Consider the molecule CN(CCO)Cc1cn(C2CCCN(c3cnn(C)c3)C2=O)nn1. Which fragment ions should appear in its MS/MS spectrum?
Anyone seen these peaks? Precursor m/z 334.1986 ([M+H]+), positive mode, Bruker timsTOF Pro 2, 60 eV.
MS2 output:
Strong (above 30% of base peak) at m/z 108.056, 150.102.
Medium (5-30%) at m/z 70.065, 79.052, 82.065, 83.061, 88.076, 93.057, 95.060, 106.065, 110.071, 134.074, 148.089.
Weak (below 5%) at m/z 106.039, 120.056.
CCS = 182.2
